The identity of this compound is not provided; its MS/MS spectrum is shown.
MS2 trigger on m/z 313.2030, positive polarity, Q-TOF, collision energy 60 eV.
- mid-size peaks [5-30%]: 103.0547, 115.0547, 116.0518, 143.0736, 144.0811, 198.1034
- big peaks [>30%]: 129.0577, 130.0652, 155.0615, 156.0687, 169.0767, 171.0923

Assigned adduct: [M+H]+. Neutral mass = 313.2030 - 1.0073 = 312.1957 Da.
Candidates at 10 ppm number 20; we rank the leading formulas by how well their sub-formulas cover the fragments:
C18H24N4O +2.3 ppm, 96%
C11H21FN10 +7.2 ppm, 59%
C8H22F2N10O +3.6 ppm, 55%
C10H28N6O3S +4.4 ppm, 34%
C15H25FN4O2 -1.4 ppm, 24%
Best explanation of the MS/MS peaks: C18H24N4O (+2.3 ppm, RDBE 9).
Peak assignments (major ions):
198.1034 C12H12N3+, loss of C6H13NO
171.0923 C11H11N2+, loss of C7H14N2O
169.0767 C11H9N2+, loss of C7H16N2O
156.0687 C10H8N2+, loss of C8H17N2O
155.0615 C10H7N2+, loss of C8H18N2O
130.0652 C9H8N+, loss of C9H17N3O
129.0577 C9H7N+, loss of C9H18N3O
Fragmentation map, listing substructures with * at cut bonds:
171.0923 *c1cc(N(C)C)c2ccccc2n1
169.0767 *c1cc(N(C)C)c2ccccc2n1
130.0652 *c1cc(*)c2ccccc2n1
129.0577 *c1cc(*)c2ccccc2n1
Pretty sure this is CN(C)c1cc(C(=O)NC2CCNC2(C)C)nc2ccccc12 - formula checks out as C18H24N4O.
